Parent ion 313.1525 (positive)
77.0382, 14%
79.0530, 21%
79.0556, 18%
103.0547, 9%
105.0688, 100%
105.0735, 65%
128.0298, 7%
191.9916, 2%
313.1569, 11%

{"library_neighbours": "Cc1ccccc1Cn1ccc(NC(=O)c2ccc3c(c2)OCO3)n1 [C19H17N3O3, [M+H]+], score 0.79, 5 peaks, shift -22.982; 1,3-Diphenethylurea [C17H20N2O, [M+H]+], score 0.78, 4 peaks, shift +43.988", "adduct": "[M+H-CH3OH]+", "neutral_mass": "344.1712", "candidate_formulas": "C17H23F3N2O2 (+0.8 ppm), C19H27ClF2O (-1.2 ppm), C14H24F4N2O3 (-2.5 ppm), C14H30ClFN2O2S (+4.0 ppm), C15H25FN4O2S (+9.3 ppm); 49 CHNOPSFCl formulas within 10 ppm", "formula": "C17H23F3N2O2", "smiles": "COCc1cccc(CN2CC(NC(C)=O)CCC2C(F)(F)F)c1", "instrument": "Bruker timsTOF Pro 2", "collision_energy": "stepped 20/40/60 eV", "ccs": "158.5"}
